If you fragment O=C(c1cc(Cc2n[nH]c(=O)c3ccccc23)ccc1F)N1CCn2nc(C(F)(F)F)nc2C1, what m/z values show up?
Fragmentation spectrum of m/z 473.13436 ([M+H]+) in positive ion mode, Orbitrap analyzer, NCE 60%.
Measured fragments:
tall, >30% at m/z 137.03978 [C8H6FO+].
medium, 5-30% at m/z 103.05421	109.04485 [C7H6F+]	130.02885 [C8H4NO+]	159.05539 [C9H7N2O+]	164.05067 [C9H7FNO+]	233.07091 [C15H9N2O+]	239.06148	253.07692 [C15H10FN2O+]	261.06558 [C16H9N2O2+]	281.07211 [C16H10FN2O2+]	305.08450.
